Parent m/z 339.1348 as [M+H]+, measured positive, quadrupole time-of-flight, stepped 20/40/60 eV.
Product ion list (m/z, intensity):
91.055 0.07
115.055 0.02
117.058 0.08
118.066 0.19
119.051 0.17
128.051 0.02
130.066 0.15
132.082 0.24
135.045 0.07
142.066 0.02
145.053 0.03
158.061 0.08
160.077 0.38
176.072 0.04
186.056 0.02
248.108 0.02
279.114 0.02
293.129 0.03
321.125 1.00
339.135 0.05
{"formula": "C19H18N2O4", "smiles": "CN1C(=O)CC(C(=O)NCc2cccc(C(=O)O)c2)c2ccccc21"}
